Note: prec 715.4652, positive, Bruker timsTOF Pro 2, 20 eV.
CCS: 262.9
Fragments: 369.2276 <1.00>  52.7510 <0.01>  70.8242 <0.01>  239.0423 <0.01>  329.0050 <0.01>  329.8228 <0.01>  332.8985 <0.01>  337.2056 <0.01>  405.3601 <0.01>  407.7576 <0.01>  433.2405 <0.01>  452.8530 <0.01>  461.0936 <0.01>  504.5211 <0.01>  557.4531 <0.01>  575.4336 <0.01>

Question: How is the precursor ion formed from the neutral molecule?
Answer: [2M+Na]+
Question: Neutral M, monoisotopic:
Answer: 346.2369
Question: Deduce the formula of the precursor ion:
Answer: C38H60N8NaO4+
Question: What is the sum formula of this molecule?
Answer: C19H30N4O2
Question: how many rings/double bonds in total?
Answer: 7
Question: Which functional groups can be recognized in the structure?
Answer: tertiary amine, aniline nitrogen, urea, benzene ring, piperidine, morpholine
Question: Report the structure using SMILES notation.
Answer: CN(CCN1CCOCC1)C(=O)NC1CCCN(c2ccccc2)C1
